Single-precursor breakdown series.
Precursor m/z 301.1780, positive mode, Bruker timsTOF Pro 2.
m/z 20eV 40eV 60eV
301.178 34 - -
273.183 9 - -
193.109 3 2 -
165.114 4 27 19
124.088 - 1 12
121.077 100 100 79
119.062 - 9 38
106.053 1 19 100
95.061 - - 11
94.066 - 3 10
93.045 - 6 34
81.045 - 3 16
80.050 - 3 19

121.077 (C7H9N2+) dominates at low energy and 106.053 (C6H6N2+) at high energy.
adduct: [M+H]+
fragments: 165.114 C8H13N4+; 124.088 C6H10N3+; 121.077 C7H9N2+; 119.062 C7H7N2+; 106.053 C6H6N2+; 95.061 C5H7N2+; 93.045 C5H5N2+; 81.045 C4H5N2+
formula: C15H20N6O
smiles: Cn1cc(N2CCN(Cc3nccn3C3CC3)CC2=O)cn1
